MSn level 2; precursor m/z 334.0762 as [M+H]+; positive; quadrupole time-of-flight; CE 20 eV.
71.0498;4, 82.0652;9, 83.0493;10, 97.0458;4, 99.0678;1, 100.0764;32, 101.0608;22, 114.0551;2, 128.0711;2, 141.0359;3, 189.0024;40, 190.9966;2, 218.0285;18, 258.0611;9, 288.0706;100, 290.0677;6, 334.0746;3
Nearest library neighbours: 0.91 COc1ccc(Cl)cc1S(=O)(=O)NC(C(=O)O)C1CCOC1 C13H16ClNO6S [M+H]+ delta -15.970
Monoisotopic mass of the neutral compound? 333.0682
Based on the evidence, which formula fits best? C13H16FNO6S
Assign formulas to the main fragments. 288.0706 C12H15FNO4S+; 189.0024 C7H6FO3S+; 100.0764 C5H10NO+
Annotation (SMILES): COc1ccc(F)cc1S(=O)(=O)NC(C(=O)O)C1CCOC1
